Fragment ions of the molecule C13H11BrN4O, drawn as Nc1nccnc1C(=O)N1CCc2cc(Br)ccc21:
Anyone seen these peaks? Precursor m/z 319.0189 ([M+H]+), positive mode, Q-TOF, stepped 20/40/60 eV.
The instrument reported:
mz = np.array([67.0303, 69.0459, 94.0406, 96.0563, 117.0581, 119.0733, 122.0358, 124.0514, 195.9759, 196.9839, 197.9923, 319.0198])
ab = np.array([12, 3, 100, 35, 6, 2, 45, 6, 2, 3, 5, 77])
annotation = ["", "", "C4H4N3+", "C4H6N3+", "C8H7N+", "C8H9N+", "C5H4N3O+", "C5H6N3O+", "C8H7BrN+", "C8H8BrN+", "C8H9BrN+", "C13H12BrN4O+"]
CCS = 168.6
